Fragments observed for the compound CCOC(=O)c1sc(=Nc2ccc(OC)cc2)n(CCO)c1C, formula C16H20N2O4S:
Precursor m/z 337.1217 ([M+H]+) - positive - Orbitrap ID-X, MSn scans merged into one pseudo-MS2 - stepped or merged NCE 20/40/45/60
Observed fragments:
>30% at m/z 265.064 [C12H13N2O3S+]; 309.090 [C14H17N2O4S+]; 337.121 [C16H21N2O4S+].
5-30% at m/z 176.038; 221.038; 249.033; 250.041; 264.056 [C12H12N2O3S+].
<5% at m/z 45.033 [C2H5O+]; 88.021; 108.044; 108.057 [C7H8O+]; 111.001; 114.037; 122.060; 129.012; 129.996; 142.050; 157.006; 247.054 [C12H11N2O2S+].
